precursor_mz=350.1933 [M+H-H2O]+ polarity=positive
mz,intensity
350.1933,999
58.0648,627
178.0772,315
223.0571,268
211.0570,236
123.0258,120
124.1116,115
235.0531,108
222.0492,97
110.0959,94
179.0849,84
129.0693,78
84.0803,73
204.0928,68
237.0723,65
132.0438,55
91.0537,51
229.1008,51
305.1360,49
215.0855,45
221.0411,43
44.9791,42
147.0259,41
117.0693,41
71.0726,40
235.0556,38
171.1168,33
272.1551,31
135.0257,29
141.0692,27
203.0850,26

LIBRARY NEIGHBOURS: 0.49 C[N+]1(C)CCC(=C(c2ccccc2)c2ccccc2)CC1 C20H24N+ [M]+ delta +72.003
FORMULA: C23H29NOS
FRAGMENTS: 223.0571 C15H11S+, 178.0772 C14H10+, 58.0648 C3H8N+
SMILES: C1CCCC(CN(C)C)C1C1(O)c2ccccc2CSc2ccccc21
INSTRUMENT: Orbitrap ID-X
COLLISION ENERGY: merged NCE 20/45/60
